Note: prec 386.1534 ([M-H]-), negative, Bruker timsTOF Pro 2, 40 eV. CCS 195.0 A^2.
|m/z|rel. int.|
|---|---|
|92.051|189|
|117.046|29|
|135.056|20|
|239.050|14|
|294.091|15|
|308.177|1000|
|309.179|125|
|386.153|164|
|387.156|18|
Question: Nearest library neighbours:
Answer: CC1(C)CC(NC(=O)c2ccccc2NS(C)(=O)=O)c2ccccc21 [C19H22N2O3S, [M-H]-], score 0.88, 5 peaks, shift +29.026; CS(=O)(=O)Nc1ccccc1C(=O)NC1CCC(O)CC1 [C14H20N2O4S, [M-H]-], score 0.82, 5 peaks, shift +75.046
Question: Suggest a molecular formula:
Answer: C20H25N3O3S
Question: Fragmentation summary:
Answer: 308.177 C19H22N3O-; 92.051 C6H6N-
Question: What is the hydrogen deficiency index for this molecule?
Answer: 10
Question: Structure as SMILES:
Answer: CS(=O)(=O)Nc1ccccc1C(=O)NC1CCN(Cc2ccccc2)CC1
